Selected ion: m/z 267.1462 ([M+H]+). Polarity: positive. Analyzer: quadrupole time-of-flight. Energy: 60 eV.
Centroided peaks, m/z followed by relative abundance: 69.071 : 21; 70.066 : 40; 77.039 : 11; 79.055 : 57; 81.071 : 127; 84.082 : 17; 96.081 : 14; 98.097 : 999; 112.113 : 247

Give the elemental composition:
C12H18N4O3
SMILES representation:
COC(=O)c1ncn(CC(=O)N2CCCCCC2)n1
Assigned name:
methyl 1-[2-(azepan-1-yl)-2-oxoethyl]-1H-1,2,4-triazole-3-carboxylate
